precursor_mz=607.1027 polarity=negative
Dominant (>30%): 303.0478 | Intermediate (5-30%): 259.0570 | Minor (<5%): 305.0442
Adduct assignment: [2M-H]-. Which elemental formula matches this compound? C11H16N2O4S2. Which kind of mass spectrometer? Bruker timsTOF Pro 2. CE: 20 eV. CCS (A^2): 237.0.
